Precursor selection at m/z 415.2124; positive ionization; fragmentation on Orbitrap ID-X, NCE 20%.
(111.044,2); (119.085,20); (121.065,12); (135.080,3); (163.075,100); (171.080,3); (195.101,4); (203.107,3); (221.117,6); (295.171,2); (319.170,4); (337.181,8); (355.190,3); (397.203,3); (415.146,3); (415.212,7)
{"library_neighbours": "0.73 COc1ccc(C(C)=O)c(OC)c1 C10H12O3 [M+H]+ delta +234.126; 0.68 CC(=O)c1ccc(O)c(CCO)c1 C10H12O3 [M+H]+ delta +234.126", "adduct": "[M+H]+", "neutral_mass": "414.2042", "formula": "C24H30O6", "fragments": "337.181 C22H25O3+, 221.117 C13H17O3+, 163.075 C10H11O2+, 121.065 C8H9O+, 119.085 C9H11+", "class": "Steroids and steroid derivatives / Steroid lactones", "groups": "ester; lactone; ketone; methoxy; epoxide; steroid-type tetracycle", "smiles": "COC(=O)C1CC2=CC(=O)CCC2(C)C23OC2CC2(C)C(CCC24CCC(=O)O4)C13", "name": "Eplerenone"}
